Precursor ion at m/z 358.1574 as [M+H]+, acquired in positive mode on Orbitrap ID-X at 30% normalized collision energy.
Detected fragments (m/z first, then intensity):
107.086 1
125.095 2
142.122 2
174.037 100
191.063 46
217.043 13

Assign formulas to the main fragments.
217.043 C11H9N2OS+, 191.063 C10H11N2S+, 174.037 C10H8NS+
How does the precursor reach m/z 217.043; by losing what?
C8H15NO
Elemental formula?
C19H23N3O2S
Key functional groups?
urea; benzene ring; thiazole
SMILES:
O=C(NCc1csc(-c2ccccc2)n1)NC1CCCC2OCCC12
Exam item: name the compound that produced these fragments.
1-(octahydro-1-benzofuran-4-yl)-3-[(2-phenyl-1,3-thiazol-4-yl)methyl]urea
